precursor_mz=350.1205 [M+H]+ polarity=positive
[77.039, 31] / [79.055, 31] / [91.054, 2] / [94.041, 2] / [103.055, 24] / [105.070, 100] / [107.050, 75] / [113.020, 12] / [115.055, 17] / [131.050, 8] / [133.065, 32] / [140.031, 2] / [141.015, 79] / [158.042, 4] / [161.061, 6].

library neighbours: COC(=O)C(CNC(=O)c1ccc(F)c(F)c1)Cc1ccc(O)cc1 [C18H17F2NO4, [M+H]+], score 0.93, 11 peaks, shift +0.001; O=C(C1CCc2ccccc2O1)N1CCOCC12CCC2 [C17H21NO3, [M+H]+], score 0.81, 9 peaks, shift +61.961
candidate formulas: C18H17F2NO4 (+1.9 ppm), C11H24ClNO9 (-2.1 ppm), C13H20FN3O5S (+7.0 ppm), C11H22F2NO7P (+8.7 ppm), C8H21F2N7O2S2 (-9.7 ppm); 83 CHNOPSFCl formulas within 10 ppm
formula: C18H17F2NO4
smiles: c1cc(CC(CNC(=O)c2c(F)cccc2F)C(=O)OC)ccc1O
instrument: Bruker timsTOF Pro 2
collision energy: 60 eV
ccs: 171.1
